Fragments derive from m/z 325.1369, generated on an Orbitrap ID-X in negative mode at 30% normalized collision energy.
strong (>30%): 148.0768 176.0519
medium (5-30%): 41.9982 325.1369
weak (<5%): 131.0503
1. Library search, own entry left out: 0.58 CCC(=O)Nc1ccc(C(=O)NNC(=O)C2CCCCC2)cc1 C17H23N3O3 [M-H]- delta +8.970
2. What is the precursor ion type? [M-H]-
3. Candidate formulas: C17H24FO3P (-1.6 ppm), C11H21ClF2N6O (+2.6 ppm), C13H27ClN2O3S (+3.3 ppm), C19H19FN2O2 (+3.4 ppm); 22 CHNOPSFCl formulas within 5 ppm
4. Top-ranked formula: C19H19FN2O2
5. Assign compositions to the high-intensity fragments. 176.0519 C10H7FNO-, 148.0768 C9H10NO-, 41.9982 CNO-
6. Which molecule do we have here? N-[1-(4-fluorophenyl)-5-oxopyrrolidin-3-yl]-3-phenylpropanamide
7. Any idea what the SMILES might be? O=C(CCc1ccccc1)NC1CC(=O)N(c2ccc(F)cc2)C1
